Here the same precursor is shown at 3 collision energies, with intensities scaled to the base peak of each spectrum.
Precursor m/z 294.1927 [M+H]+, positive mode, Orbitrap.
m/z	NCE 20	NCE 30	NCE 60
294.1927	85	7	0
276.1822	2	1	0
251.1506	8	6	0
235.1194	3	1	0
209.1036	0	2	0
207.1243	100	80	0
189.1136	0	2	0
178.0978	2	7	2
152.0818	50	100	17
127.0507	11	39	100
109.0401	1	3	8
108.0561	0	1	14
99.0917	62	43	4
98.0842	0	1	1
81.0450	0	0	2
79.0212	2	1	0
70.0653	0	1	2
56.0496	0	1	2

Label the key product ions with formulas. 207.1243 C10H15N4O+; 152.0818 C7H10N3O+; 108.0561 C5H6N3+; 99.0917 C5H11N2+. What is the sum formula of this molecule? C14H23N5O2. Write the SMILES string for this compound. C1CN(C(=O)c2cn(C)cn2)CCN1CC(=O)NC(C)C.
